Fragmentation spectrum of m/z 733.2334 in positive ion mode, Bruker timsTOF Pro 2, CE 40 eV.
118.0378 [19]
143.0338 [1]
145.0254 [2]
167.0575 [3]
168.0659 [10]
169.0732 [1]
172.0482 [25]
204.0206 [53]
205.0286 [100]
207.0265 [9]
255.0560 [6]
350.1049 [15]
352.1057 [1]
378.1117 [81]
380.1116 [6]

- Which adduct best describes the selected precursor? [2M+Na]+
- Anyone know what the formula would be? C16H17N7OS
- What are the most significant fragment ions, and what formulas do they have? 378.1117 C16H17N7NaOS+; 204.0206 C7H7N3NaOS+; 172.0482 C7H7N3NaO+
- 2D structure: Cc1ccc(-n2nnnc2SC(C)C(=O)Nc2ncccn2)c(C)c1
